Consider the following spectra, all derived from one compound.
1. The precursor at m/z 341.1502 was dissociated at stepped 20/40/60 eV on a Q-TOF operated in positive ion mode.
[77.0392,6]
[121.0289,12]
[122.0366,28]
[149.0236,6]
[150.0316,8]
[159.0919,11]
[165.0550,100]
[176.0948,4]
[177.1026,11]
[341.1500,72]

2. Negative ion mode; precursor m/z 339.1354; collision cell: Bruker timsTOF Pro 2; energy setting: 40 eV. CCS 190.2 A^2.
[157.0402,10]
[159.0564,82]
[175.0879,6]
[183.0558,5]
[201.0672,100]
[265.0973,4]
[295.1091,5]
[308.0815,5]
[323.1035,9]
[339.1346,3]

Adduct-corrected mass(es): 340.1429 from 341.1502 as [M+H]+; 340.1427 from 339.1354 as [M-H]-.
Molecular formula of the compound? C19H20N2O4. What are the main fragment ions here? from the [M-H]- precursor, 323.1035 C18H15N2O4-; 201.0672 C11H9N2O2-; 175.0879 C10H11N2O-; 159.0564 C9H7N2O-; 157.0402 C9H5N2O-. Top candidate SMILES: COc1cccc(C(=O)Nc2ccc3c(c2)CCCC(=O)N3)c1OC. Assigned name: 2,3-dimethoxy-N-(2-oxo-2,3,4,5-tetrahydro-1H-1-benzazepin-7-yl)benzamide.
